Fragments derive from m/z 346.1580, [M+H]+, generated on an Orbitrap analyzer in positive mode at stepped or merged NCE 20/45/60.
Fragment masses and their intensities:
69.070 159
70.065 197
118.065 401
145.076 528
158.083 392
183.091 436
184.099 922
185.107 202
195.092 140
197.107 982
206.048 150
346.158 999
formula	C18H23N3O2S
smiles	O=S(=O)(CCC1CC1)N1CCCC1c1ncc(-c2ccccc2)[nH]1
